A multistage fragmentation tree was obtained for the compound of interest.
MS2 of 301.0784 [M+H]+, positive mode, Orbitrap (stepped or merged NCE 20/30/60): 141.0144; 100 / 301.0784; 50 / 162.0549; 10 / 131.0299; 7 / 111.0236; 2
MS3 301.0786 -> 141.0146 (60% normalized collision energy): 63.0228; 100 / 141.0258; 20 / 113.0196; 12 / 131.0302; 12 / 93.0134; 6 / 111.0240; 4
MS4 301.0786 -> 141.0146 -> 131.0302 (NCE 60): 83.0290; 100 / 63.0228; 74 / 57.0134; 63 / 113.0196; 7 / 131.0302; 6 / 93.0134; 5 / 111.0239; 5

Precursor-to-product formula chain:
C16H11F2N2O2+ -(C9H8N2O)-> C7H3F2O+
1. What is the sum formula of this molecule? C16H10F2N2O2
2. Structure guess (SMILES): O=C(Nc1nc(-c2ccccc2)co1)c1ccc(F)cc1F
